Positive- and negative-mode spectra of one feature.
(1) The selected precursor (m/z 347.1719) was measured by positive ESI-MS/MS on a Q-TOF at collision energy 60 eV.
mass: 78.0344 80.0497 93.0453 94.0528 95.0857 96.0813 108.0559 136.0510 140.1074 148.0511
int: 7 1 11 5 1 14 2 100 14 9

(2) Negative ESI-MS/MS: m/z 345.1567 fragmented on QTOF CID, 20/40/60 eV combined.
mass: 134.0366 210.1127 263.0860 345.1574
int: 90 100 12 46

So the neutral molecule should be 346.1646 from 347.1719 as [M+H]+; 346.1640 from 345.1567 as [M-H]-.
Formula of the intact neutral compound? C17H22N4O4
Major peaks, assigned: from the [M-H]- precursor, 210.1127 C11H16NO3-, 134.0366 C6H4N3O-
Suggested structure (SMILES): N1(C(=O)CCn2nc3ccccn3c2=O)CCCC(CCC(=O)O)C1
